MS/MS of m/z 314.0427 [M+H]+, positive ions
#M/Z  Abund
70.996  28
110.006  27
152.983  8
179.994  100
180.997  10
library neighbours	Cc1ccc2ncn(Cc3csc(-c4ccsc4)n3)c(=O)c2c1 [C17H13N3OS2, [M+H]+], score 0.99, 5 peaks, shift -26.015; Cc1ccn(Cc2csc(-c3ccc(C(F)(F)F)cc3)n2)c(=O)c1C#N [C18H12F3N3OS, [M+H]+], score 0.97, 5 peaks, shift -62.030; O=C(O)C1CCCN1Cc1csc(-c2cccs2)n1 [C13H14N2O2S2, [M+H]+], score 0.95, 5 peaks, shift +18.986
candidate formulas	C7H4F5N7O2 (+2.4 ppm), C8H15ClF3NO4S (-2.6 ppm), C15H11N3OS2 (+3.4 ppm), C10H17FNO3PS2 (-5.5 ppm); 78 CHNOPSFCl formulas within 10 ppm
formula	C15H11N3OS2
groups	nitrile; pyridine; thiophene; thiazole
smiles	Cc1ccn(Cc2csc(-c3ccsc3)n2)c(=O)c1C#N
instrument	Bruker timsTOF Pro 2
collision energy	40 eV
ccs	171.8
